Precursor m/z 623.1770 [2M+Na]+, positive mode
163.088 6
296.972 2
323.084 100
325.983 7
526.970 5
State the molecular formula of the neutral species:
C13H17FN2O3S
Unsaturation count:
6
Tentative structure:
CC(C(=O)N1CCC(N)C1)S(=O)(=O)c1ccc(F)cc1
Instrument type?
Bruker timsTOF Pro 2
Which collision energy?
40 eV
Collision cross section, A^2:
243.0
